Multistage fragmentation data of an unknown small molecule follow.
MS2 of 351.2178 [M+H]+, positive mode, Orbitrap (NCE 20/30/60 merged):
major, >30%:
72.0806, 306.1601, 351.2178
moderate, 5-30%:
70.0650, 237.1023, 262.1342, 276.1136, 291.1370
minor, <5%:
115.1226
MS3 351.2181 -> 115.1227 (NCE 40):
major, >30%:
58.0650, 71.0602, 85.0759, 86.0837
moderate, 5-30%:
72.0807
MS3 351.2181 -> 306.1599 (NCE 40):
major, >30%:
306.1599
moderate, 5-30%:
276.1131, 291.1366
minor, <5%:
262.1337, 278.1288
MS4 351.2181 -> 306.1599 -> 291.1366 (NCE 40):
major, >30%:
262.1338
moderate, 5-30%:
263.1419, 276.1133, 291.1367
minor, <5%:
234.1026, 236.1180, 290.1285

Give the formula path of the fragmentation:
C21H27N4O+ -(C15H12N2O)-> C6H15N2+
C21H27N4O+ -(C2H7N)-> C19H20N3O+ -(CH3)-> C18H17N3O+
Q: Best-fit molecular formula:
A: C21H26N4O
Q: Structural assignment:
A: CCN(CCN(C)C)c1nc(-c2ccc(OC)cc2)nc2ccccc12
Q: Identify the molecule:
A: N-[2-(DIMETHYLAMINO)ETHYL]-N-ETHYL-2-(4-METHOXYPHENYL)QUINAZOLIN-4-AMINE
